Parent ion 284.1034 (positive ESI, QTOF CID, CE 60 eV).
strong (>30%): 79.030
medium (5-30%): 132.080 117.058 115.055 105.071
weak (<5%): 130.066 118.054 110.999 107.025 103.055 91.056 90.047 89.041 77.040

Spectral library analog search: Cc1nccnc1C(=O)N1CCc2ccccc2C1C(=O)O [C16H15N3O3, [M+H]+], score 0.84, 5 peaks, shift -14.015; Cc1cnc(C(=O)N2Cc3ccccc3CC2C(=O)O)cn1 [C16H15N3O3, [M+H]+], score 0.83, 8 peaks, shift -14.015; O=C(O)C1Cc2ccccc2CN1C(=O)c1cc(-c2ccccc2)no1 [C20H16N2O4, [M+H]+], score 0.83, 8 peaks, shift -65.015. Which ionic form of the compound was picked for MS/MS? [M+H]+. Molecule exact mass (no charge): 283.0957. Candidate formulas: C15H13N3O3 (+1.5 ppm), C12H14FN3O4 (-2.5 ppm), C10H14ClN7O (+4.5 ppm); 30 CHNOPSFCl formulas within 10 ppm. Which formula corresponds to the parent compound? C15H13N3O3. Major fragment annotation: 132.080 C9H10N+, 117.058 C8H7N+, 115.055 C9H7+, 105.071 C8H9+, 79.030 C4H3N2+. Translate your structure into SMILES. O=C(O)C1c2ccccc2CCN1C(=O)c1cnccn1. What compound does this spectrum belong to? 2-(pyrazine-2-carbonyl)-1,2,3,4-tetrahydroisoquinoline-1-carboxylic acid.
